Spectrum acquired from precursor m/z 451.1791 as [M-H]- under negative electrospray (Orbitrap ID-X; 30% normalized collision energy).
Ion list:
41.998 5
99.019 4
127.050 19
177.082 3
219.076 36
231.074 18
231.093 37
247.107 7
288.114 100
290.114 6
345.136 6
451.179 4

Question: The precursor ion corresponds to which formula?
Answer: C24H24FN4O4-
Question: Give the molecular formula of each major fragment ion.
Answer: 290.114 C14H16N3O4-; 247.107 C13H15N2O3-; 219.076 C11H11N2O3-; 127.050 C5H7N2O2-; 41.998 CNO-
Question: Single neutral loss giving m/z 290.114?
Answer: C10H8FN
Question: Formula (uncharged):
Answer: C24H25FN4O4
Question: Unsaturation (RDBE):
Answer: 14
Question: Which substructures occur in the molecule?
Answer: amide, imide, methoxy, urea, benzene ring, indole, aryl fluoride
Question: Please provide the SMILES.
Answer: COc1ccccc1CN1C(=O)NC(CCC(=O)NCCc2c[nH]c3ccc(F)cc23)C1=O
